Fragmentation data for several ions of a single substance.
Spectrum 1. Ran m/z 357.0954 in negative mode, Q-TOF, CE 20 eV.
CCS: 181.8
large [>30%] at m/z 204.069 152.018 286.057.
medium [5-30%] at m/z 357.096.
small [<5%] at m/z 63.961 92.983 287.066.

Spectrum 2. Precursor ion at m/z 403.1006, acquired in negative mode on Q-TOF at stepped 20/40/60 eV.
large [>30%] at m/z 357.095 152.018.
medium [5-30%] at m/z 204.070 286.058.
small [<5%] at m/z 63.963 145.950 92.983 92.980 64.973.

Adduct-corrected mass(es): 358.1027 from 357.0954 as [M-H]-; 358.1024 from 403.1006 as [M+HCOO]-.
{"formula": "C15H22N2O4S2", "fragments": "from the [M-H]- precursor, 286.057 C12H16NO3S2-; 204.069 C8H14NO3S-; 152.018 C7H6NOS-; 63.961 O2S-", "smiles": "CC(=O)NCc1ccc(S(=O)(=O)N(CC2CCOC2)C2CC2)s1"}
